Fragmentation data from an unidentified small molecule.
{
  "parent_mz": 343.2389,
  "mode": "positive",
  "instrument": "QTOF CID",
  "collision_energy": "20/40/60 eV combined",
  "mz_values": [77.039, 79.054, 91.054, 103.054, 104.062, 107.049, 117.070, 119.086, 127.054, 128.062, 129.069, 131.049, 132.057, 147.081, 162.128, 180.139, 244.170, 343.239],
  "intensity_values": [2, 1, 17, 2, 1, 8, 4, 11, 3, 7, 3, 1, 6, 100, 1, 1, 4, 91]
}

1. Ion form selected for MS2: [M+H]+
2. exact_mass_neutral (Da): 342.2307
3. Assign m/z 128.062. C10H8+
4. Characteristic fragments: 107.049 = hydroxybenzyl, 91.054 = benzyl/tropylium, 77.039 = phenyl
5. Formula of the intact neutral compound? C21H30N2O2
6. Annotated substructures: lactam, tertiary amine, benzene ring, piperidine
7. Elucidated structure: O=C1CCCCN1CC1CCN(CCc2ccc3c(c2)CCO3)CC1
